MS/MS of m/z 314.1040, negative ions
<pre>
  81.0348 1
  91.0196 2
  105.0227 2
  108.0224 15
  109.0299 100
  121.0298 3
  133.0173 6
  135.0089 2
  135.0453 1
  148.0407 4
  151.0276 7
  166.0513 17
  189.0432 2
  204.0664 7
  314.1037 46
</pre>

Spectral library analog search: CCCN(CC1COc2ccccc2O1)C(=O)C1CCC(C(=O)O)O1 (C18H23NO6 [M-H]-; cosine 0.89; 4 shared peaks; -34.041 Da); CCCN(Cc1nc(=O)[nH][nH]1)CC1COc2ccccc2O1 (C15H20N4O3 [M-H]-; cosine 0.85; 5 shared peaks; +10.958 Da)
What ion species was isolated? [M-H]-
Neutral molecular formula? C17H17NO5
What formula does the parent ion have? C17H16NO5-
Key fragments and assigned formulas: 204.0664 C11H10NO3-; 166.0513 C8H8NO3-; 151.0276 C7H5NO3-; 148.0407 C8H6NO2-; 133.0173 C7H3NO2-; 109.0299 C6H5O2-; 108.0224 C6H4O2-
RDBE: 10
Enter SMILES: O1c2ccccc2OCC1CNC(=O)c1ccc(OC)cc1O
Instrument: Bruker timsTOF Pro 2
CE: stepped 20/40/60 eV
CCS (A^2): 178.8
